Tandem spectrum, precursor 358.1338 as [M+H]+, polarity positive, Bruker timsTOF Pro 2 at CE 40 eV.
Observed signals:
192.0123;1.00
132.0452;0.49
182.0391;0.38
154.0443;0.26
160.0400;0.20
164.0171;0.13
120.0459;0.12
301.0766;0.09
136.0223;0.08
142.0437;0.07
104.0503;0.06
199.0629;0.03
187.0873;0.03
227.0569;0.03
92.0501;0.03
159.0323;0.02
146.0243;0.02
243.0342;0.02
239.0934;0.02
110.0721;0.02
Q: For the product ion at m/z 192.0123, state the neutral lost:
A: C8H14N4
Q: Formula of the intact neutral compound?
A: C17H19N5O2S
Q: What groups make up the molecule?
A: amide, thioether, benzene ring
Q: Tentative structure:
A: O=C(CSc1nncn1C1CC1)Nc1cccc(C(=O)NC2CC2)c1
